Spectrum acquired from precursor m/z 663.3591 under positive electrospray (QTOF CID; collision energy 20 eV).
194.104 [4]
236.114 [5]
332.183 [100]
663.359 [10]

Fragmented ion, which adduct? [2M+H]+. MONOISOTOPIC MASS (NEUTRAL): 331.1757. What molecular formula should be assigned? C15H21N7O2. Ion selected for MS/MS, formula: C30H43N14O4+. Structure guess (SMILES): Cc1n[nH]c(C)c1C1COCCN1C(=O)c1nc2n(n1)CCCN2.
